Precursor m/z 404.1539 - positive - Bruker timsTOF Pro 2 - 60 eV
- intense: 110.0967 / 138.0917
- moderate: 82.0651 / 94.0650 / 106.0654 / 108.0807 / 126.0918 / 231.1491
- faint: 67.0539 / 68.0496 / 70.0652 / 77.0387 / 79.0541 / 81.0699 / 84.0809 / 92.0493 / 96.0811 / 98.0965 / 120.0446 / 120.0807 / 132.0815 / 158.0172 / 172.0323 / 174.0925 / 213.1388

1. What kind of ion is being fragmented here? [M+H]+
2. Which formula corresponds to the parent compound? C21H23ClFN3O2
3. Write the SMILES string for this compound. CC(C(=O)Nc1ccc(F)cc1Cl)N1CCC(C(=O)Nc2ccccc2)CC1
